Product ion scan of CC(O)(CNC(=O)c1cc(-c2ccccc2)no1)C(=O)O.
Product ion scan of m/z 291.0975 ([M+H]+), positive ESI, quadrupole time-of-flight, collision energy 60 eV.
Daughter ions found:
77.0389	100	C6H5+
89.0390	23
104.0497	2
116.0497	42	C8H6N+
144.0449	29	C9H6NO+
Collision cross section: 169.5
